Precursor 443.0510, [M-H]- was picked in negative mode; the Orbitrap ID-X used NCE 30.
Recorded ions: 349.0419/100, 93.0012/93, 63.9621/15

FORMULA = C18H21ClN2O5S2
SMILES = CCS(=O)(=O)N1CCCc2cc(NS(=O)(=O)c3cc(Cl)ccc3OC)ccc21
